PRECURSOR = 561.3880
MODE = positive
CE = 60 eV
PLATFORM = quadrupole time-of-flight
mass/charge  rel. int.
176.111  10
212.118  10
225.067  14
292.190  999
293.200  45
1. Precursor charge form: [2M+Na]+
2. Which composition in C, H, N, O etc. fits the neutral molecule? C15H27NO3
3. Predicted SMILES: CC1(C)CCCC(CC(=O)NCC2(O)CCOC2)C1
